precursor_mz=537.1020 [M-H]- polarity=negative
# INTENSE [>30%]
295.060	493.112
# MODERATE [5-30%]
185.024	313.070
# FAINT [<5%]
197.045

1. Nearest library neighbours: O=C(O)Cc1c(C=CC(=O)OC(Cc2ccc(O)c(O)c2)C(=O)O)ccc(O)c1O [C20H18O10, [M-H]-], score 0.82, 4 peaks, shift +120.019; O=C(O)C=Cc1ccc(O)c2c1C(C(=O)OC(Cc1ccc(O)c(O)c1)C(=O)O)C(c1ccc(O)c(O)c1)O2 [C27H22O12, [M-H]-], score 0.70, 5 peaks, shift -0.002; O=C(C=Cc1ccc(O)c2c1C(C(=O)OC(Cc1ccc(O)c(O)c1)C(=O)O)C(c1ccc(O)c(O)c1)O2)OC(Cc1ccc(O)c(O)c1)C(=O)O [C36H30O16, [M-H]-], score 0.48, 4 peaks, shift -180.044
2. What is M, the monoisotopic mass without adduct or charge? 538.1111
3. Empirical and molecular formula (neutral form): C27H22O12
4. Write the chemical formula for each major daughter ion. 493.112 C26H21O10-, 313.070 C17H13O6-, 295.060 C17H11O5-
5. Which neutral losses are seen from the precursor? CO2 (carbon dioxide) to 493.112
6. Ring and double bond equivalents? 17
7. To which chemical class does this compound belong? Phenylpropanoids and polyketides / 2-arylbenzofuran flavonoids
8. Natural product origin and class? Shikimates and Phenylpropanoids > Lignans
9. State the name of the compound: Lithospermic acid
10. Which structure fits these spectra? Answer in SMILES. O=C(C=Cc1ccc(O)c2c1C(C(=O)O)C(c1ccc(O)c(O)c1)O2)OC(Cc1ccc(O)c(O)c1)C(=O)O
11. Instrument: Orbitrap ID-X
12. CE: 15% (normalized)
